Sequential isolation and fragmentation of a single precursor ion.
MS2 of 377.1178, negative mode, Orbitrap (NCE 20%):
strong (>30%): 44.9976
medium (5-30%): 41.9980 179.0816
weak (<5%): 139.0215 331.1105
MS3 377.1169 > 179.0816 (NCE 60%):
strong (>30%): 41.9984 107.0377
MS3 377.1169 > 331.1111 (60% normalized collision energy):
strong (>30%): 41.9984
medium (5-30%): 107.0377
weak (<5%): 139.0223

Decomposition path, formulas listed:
C18H21N2O5S- -(C9H10O3S)-> C9H11N2O2-
C18H21N2O5S- -(CH2O2)-> C17H19N2O3S-
Adduct: [M+HCOO]-
Formula: C17H20N2O3S
Smiles: c1(OCC)ccc(NC(=O)NCCc2ccc(C(C)=O)s2)cc1
